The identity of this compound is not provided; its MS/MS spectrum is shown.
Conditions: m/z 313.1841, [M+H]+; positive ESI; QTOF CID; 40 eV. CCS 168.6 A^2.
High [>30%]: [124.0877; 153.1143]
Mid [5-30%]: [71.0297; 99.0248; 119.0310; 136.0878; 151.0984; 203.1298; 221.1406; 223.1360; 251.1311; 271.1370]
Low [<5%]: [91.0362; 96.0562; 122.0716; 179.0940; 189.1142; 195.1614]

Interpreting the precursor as [M+H]+ gives M = 313.1841 - 1.0073, i.e. 312.1768 Da.
10 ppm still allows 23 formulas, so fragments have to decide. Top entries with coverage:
C12H23F3N4O2 -1.6 ppm, 91%
C15H22F2N4O +2.1 ppm, 100%
C15H25FN4S -5.0 ppm, 89%
C18H21FN4 +5.8 ppm, 94%
C10H25FN6O2S +7.8 ppm, 92%
Second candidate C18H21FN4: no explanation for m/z 221.1406. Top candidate C15H22F2N4O: C11H17N4O+.
Fragment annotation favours C15H22F2N4O, with a +2.1 ppm error and RDBE of 6.
The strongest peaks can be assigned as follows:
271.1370 C12H17F2N4O+, loss of propene (C3H6)
251.1311 C12H16FN4O+, loss of C3H7F
221.1406 C11H17N4O+, loss of C4H6F2
179.0940 C8H11N4O+, loss of C7H12F2
151.0984 C7H11N4+, loss of C8H12F2O
122.0716 C6H8N3+, loss of C9H15F2NO
119.0310 C5H5F2O+, loss of C10H18N4
99.0248 C5H4FO+, loss of C10H19FN4
71.0297 C4H4F+, loss of C11H19FN4O
Proposed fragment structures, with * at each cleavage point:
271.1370 *n1cnnc1C1CCCN(C(=O)C2C(C)C2(F)F)C1
221.1406 *C(=O)N1CCCC(c2nncn2C(C)C)C1
179.0940 *C(=O)N1CCCC(c2nncn2*)C1
151.0984 *N1CCCC(c2nncn2*)C1
Record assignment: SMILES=CC(C)n1cnnc1C1CCCN(C(=O)C2C(C)C2(F)F)C1; formula=C15H22F2N4O
The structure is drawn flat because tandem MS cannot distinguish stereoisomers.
